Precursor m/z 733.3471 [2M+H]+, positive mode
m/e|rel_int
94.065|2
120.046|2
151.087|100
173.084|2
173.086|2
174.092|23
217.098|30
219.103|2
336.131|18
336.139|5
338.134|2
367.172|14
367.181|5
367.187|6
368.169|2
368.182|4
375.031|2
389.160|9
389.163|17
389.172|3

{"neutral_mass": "366.1692", "formula": "C20H22N4O3", "smiles": "CNC(=O)c1ccc(NC(=O)NCCc2c[nH]c3ccc(OC)cc23)cc1", "instrument": "Bruker timsTOF Pro 2", "collision_energy": "40 eV", "ccs": "258.2"}
